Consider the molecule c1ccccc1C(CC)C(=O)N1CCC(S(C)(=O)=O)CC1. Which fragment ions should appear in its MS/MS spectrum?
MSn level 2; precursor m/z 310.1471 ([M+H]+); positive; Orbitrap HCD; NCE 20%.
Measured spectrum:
m/z	91.054	119.085	164.074	310.147
height	13	74	100	31
